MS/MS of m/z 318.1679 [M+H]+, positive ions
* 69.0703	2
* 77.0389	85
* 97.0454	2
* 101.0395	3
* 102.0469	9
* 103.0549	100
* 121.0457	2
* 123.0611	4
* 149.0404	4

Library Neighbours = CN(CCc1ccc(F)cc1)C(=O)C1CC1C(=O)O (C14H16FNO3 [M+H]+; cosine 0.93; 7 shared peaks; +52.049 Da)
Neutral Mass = 317.1603
Formula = C16H22F3NO2
Smiles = CC1CC(NC(C)c2ccccc2OC(F)(F)F)CC(C)O1
Name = 2,6-dimethyl-N-{1-[2-(trifluoromethoxy)phenyl]ethyl}oxan-4-amine
Instrument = Bruker timsTOF Pro 2
Collision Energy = 60 eV
Ccs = 168.6
